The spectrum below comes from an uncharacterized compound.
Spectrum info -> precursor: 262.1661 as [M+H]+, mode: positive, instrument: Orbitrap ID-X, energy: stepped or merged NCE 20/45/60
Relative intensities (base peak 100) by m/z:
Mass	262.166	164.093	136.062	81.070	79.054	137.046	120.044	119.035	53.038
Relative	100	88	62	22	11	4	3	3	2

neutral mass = 261.1590
precursor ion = C13H20N5O+
fragments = 164.093 C7H10N5+, 136.062 C5H6N5+, 81.070 C6H9+
diagnostic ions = 136.062 = protonated adenine
formula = C13H19N5O
rdbe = 7
groups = alcohol; aniline nitrogen; imidazole; pyrimidine
smiles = C(C)n1cnc2c(NC3CCC(O)CC3)ncnc21
